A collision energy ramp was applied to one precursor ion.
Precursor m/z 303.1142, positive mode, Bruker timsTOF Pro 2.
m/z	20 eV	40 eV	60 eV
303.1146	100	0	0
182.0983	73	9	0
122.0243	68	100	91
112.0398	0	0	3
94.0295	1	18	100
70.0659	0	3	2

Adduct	[M+H]+
Formula	C16H15FN2O3
Smiles	O=C(c1cccnc1O)N1CCC(Oc2cccc(F)c2)C1
